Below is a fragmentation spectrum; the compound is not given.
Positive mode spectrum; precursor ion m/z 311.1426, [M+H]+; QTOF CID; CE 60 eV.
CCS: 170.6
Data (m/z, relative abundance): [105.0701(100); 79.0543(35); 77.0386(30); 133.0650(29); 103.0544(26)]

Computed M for [M+H]+: 311.1426 - 1.0073 = 310.1353
37 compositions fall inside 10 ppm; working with C15H22N2O3S (+0.7 ppm; RDBE 6).
My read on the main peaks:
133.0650 C9H9O+, loss of C6H14N2O2S
105.0701 C8H9+, loss of C7H14N2O3S
103.0544 C8H7+, loss of C7H16N2O3S
77.0386 C6H5+, loss of C9H18N2O3S; phenyl
With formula C15H22N2O3S, the structure that explains the spectrum is C1CC(CS(=O)(=O)NC)N(C(=O)c2ccc(C)c(C)c2)C1.
